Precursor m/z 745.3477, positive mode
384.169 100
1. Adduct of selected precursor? [2M+Na]+
2. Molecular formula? C22H23N3O2
3. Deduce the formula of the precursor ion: C44H46N6NaO4+
4. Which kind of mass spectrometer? Bruker timsTOF Pro 2
5. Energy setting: 60 eV
6. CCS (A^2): 274.4
